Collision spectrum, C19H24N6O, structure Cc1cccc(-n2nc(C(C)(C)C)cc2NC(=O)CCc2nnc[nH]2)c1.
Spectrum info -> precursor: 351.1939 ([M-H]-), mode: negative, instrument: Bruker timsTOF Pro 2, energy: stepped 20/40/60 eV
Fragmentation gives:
abundant [above 30% of base peak]	122.0355 [C5H4N3O-] / 228.1508 [C14H18N3-] / 351.1945 [C19H23N6O-]
less abundant [5-30%]	94.0402 [C4H4N3-]
low abundance [below 5%]	106.0654 [C7H8N-]
Collision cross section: 196.9
